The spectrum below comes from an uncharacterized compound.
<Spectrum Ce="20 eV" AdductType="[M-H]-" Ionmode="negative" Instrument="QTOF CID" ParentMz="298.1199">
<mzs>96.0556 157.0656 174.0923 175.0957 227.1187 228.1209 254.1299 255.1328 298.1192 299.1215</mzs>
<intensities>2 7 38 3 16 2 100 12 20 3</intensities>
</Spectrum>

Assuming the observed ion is [M-H]-, M is 298.1199 + 1.0073 = 299.1272 Da.
Mass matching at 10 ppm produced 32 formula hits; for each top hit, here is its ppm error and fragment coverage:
C8H19ClFN7O2 -0.3 ppm, 88%
C16H17N3O3 +0.6 ppm, 90%
C9H23ClN5O2P -2.0 ppm, 79%
Of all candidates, C16H17N3O3 explains the product ions best (+0.6 ppm, RDBE 10).
Main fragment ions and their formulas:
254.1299 C15H16N3O-, loss of carbon dioxide (CO2)
174.0923 C11H12NO-, loss of C5H4N2O2
157.0656 C11H9O-, loss of C5H7N3O2
Bond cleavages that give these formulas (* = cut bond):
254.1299 *Cn1cc(NC(=O)CC2CCc3ccccc32)cn1
174.0923 *NC(=O)CC1CCc2ccccc21
157.0656 *C(=O)CC1CCc2ccccc21
It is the C16H17N3O3 compound drawn as O=C(O)Cn1cc(NC(=O)CC2CCc3ccccc32)cn1.
